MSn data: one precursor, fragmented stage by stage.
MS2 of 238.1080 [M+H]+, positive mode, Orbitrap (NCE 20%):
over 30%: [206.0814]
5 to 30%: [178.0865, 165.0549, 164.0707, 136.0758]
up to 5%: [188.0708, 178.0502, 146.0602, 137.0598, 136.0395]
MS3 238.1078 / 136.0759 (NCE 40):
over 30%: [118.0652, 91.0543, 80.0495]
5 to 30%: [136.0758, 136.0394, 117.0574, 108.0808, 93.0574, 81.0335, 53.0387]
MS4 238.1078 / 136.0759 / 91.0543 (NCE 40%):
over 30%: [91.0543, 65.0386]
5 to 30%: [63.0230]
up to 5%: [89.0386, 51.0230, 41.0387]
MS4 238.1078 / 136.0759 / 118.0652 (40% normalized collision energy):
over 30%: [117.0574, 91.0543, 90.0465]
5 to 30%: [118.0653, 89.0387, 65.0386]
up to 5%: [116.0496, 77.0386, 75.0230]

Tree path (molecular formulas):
C12H16NO4+, minus C4H6O3 gives C8H10NO+, minus CH3NO gives C7H7+
C12H16NO4+, minus C4H6O3 gives C8H10NO+, minus H2O gives C8H8N+
- Which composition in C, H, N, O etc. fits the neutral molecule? C12H15NO4
- Name: Ethopabate
- Structure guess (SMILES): CCOc1cc(NC(C)=O)ccc1C(=O)OC
